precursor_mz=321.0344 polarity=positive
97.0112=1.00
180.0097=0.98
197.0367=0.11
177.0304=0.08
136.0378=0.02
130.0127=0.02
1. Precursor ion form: [M+H]+
2. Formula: C12H11F3N2OS2
3. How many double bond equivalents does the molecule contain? 7
4. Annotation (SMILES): s1cc(C)nc1C(NC(=O)Cc1cccs1)C(F)(F)F
5. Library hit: 2-(thiophen-2-yl)-N-[2,2,2-trifluoro-1-(4-methyl-1,3-thiazol-2-yl)ethyl]acetamide
6. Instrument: Bruker timsTOF Pro 2
7. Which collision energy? 40 eV
8. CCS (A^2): 161.2
